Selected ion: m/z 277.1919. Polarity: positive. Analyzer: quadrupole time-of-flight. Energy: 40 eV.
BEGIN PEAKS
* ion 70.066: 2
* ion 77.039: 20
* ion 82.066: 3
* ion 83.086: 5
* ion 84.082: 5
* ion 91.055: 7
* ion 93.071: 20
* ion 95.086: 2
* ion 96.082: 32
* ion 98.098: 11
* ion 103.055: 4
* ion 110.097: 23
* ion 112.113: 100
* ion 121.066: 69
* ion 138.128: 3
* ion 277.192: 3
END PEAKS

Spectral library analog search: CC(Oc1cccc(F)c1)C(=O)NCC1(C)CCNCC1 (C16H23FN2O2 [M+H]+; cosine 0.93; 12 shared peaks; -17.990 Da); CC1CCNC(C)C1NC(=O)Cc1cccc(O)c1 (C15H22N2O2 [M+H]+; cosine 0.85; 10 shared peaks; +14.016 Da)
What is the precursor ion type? [M+H]+
Identify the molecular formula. C16H24N2O2
Can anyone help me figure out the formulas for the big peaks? 121.066 C8H9O+, 112.113 C7H14N+, 110.097 C7H12N+, 98.098 C6H12N+, 96.082 C6H10N+, 93.071 C7H9+, 91.055 C7H7+, 77.039 C6H5+
Structure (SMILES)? O=C(NCC1(C)CCNCC1)C(C)Oc1ccccc1
